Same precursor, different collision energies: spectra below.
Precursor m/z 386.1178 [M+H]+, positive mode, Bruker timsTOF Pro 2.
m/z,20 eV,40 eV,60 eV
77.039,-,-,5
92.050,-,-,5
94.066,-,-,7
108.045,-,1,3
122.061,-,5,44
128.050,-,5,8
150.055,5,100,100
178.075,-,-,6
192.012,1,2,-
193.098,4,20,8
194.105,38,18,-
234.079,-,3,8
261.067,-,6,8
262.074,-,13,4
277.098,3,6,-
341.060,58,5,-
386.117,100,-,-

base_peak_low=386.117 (C19H20N3O4S+); base_peak_high=150.055 (C8H8NO2+)
FRAGMENTS: 341.060 C17H13N2O4S+; 194.105 C10H14N2O2+; 193.098 C10H13N2O2+; 150.055 C8H8NO2+; 122.061 C7H8NO+
FORMULA: C19H19N3O4S
SMILES: COc1ccc(C(=O)N(C)C)cc1NS(=O)(=O)c1cccc2cccnc12
